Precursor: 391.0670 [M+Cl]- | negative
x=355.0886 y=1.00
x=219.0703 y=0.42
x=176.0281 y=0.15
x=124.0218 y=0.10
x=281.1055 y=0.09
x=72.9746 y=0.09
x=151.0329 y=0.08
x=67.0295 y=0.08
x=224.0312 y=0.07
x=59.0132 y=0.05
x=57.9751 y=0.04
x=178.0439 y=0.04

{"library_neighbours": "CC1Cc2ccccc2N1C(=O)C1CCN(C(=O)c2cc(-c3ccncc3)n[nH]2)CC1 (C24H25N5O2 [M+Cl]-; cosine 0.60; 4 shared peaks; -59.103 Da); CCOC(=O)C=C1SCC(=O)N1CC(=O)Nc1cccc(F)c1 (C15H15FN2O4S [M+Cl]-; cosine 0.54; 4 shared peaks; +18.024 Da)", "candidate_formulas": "C14H20N4O3S2 (-0.2 ppm), C10H16F3N6O3P (+0.7 ppm), C14H18ClFN6S (-2.9 ppm), C22H13FN2O2 (+4.2 ppm); 57 CHNOPSFCl formulas within 5 ppm", "formula": "C14H20N4O3S2", "fragments": "355.0886 C14H19N4O3S2-, 178.0439 C8H8N3S-, 176.0281 C8H6N3S-, 59.0132 C2H3O2-, 57.9751 CNS-", "smiles": "Cc1sc2nc(SCC(=O)NCCOCCO)nc(N)c2c1C", "instrument": "Orbitrap ID-X", "collision_energy": "stepped or merged NCE 15/20/60"}
